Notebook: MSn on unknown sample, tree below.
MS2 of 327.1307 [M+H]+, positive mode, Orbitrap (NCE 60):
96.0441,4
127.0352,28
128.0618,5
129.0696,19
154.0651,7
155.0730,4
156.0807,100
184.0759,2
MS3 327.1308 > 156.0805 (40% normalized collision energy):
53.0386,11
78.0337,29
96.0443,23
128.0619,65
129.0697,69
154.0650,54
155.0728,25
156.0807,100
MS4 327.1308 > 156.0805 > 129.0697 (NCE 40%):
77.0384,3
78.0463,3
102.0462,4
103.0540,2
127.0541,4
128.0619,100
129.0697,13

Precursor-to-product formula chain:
C19H17F2N2O+ -(C8H7F2NO)-> C11H10N+ -(CHN)-> C10H9+
formula: C19H16F2N2O
smiles: O=C(Cc1cccn1-c1ccccc1)NCc1cc(F)ccc1F
name: N-[(2,5-DIFLUOROPHENYL)METHYL]-2-(1-PHENYL-1H-PYRROL-2-YL)ACETAMIDE
